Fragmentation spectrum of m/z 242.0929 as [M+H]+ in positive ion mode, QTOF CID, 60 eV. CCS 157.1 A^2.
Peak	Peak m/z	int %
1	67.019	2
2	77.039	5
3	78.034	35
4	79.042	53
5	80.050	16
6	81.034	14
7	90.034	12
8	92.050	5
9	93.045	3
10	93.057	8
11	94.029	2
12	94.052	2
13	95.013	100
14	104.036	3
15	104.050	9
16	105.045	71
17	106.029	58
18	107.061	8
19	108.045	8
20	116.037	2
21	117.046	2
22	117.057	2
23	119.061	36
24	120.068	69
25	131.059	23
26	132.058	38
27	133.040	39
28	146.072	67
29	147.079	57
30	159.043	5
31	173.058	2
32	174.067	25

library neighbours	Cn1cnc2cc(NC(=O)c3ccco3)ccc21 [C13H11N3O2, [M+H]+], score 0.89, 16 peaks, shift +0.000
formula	C13H11N3O2
diagnostic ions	77.039 = phenyl
smiles	Cc1nc2cc(NC(=O)c3ccco3)ccc2[nH]1
